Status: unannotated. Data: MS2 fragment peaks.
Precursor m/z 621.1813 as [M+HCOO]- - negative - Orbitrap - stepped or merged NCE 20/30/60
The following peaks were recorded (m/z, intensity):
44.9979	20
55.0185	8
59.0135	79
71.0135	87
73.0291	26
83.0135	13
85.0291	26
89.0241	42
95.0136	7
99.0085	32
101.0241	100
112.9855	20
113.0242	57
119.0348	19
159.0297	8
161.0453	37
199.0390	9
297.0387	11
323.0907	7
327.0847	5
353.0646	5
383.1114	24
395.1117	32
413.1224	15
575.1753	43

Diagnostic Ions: 113.0242 = hexuronic-acid or hexose ring fragment; 59.0135 = acetate or sugar cross-ring ion
Formula: C28H32O13
Smiles: COc1cc(C2c3cc4c(cc3C(OC3OC(CO)C(O)C(O)C3O)C3COC(=O)C23)OCO4)cc(OC)c1OC
Name: Podophyllotoxin 4-O-glucoside
Reported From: Sinopodophyllum hexandrum, Linum flavum, Linum catharticum and 1 more
